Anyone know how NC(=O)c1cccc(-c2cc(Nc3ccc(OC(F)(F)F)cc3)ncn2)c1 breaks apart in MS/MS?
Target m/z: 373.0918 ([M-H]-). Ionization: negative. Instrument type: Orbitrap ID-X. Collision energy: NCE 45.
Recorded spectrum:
#m/z,I(rel),Ion
41.9982,70,CNO-
84.9904,290,CF3O-
261.0899,119,
264.0934,41,
287.0929,33,C17H11N4O-
303.0875,56,
304.0955,1000,C17H12N4O2-
307.0987,33,C17H12FN4O-
330.0848,67,C17H11F3N3O-
373.0902,388,C18H12F3N4O2-
